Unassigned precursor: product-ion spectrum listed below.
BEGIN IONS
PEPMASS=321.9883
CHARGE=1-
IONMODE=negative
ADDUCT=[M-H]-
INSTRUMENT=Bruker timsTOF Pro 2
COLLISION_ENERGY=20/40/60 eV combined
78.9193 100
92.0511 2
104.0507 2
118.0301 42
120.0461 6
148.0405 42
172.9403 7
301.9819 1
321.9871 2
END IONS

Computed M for [M-H]-: 321.9883 + 1.0073 = 322.9956
Allowing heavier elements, C14H11BrFNO2 fits at -0.4 ppm (RDBE 9).
Assigned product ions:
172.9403 C6H3BrF-, loss of C8H7NO2
148.0405 C8H6NO2-, loss of C6H4BrF
118.0301 C7H4NO-, loss of C7H6BrFO
78.9193 Br-, loss of C14H10FNO2; bromide
Fragmentation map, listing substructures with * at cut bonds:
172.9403 *c1c(F)cccc1Br
148.0405 *C(=O)Nc1cccc(CO)c1
118.0301 *C(=O)Nc1cccc(*)c1
Answer: C14H11BrFNO2, c1(Br)cccc(F)c1C(=O)Nc1cccc(CO)c1
